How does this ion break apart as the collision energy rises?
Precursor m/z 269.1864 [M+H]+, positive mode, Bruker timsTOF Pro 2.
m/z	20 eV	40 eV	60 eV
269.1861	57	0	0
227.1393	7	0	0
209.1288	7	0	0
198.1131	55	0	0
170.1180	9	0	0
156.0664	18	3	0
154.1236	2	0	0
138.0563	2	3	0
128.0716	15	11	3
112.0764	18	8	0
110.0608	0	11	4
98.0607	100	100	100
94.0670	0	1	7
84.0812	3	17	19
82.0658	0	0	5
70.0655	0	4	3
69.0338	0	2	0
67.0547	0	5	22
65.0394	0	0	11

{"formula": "C14H24N2O3", "smiles": "CC(C)OC(=O)C1CCN(C(=O)N2CCCC2)CC1"}
